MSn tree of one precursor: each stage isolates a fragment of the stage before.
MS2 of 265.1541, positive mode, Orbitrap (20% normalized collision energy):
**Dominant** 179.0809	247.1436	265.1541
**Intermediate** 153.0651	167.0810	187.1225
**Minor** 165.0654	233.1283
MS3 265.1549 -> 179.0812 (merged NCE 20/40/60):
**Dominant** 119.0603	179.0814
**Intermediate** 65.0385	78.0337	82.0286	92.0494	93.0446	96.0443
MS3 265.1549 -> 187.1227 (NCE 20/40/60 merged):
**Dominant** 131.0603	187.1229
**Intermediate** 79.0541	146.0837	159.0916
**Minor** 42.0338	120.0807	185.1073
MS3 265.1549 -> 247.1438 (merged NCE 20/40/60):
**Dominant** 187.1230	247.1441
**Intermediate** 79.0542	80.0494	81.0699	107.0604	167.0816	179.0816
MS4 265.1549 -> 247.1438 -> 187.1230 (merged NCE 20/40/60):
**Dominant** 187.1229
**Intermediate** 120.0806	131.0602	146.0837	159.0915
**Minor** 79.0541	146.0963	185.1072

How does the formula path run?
C14H21N2O3+ -(C5H10O)-> C9H11N2O2+
C14H21N2O3+ -(C2H6O3)-> C12H15N2+
C14H21N2O3+ -(H2O)-> C14H19N2O2+ -(C2H4O2)-> C12H15N2+
ADDUCT: [M+H]+
FORMULA: C14H20N2O3
SMILES: COC(=O)c1cccc(N(C)CC2CCCC2O)n1
